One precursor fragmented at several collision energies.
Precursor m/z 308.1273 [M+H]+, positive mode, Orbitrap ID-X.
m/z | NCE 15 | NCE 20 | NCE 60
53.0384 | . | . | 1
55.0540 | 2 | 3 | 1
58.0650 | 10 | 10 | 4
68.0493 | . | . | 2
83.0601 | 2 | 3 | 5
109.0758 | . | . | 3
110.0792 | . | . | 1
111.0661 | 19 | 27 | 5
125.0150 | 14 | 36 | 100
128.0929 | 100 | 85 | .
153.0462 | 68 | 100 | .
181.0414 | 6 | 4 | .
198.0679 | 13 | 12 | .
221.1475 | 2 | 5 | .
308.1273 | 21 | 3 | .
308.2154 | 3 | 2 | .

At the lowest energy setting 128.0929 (C4H10N5+) is the base peak; at the highest, 125.0150 (C7H6Cl+) is.
Q: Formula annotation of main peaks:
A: 198.0679 C10H13ClNO+, 153.0462 C9H10Cl+, 128.0929 C4H10N5+, 125.0150 C7H6Cl+, 111.0661 C4H7N4+, 58.0650 C3H8N+
Q: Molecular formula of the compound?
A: C14H18ClN5O
Q: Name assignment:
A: 3-(2-chlorophenyl)-2-methyl-N-[2-(1H-1,2,3,4-tetrazol-5-yl)propan-2-yl]propanamide
Q: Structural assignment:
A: CC(Cc1ccccc1Cl)C(=O)NC(C)(C)c1nn[nH]n1
